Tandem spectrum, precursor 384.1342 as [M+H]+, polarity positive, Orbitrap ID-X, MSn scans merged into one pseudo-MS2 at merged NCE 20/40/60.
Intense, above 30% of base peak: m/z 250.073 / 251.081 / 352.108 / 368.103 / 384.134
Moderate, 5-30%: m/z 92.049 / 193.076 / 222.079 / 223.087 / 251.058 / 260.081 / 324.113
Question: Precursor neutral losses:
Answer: CH4O (methanol) to 352.108
Question: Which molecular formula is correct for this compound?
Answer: C23H17N3O3
Question: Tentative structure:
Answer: COc1cccc(N=c2oc3cc(O)ccc3cc2-c2nc3ccccc3[nH]2)c1
